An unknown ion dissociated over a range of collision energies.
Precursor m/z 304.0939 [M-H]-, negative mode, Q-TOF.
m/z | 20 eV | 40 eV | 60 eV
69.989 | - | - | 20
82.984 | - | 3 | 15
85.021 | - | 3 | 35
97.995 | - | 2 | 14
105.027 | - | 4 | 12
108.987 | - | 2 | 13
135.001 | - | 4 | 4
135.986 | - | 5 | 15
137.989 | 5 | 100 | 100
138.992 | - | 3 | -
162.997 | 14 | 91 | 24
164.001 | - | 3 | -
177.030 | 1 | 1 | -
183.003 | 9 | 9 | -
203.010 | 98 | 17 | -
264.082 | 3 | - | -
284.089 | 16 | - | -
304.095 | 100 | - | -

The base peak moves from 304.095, C12H16F2N3O2S-, at the lowest energy to 137.989, C5H2N2OS-, at the highest.
Question: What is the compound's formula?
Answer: C12H17F2N3O2S
Question: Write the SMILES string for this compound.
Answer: O=C(Cc1csc(NCC(F)F)n1)N1CCCC(O)C1
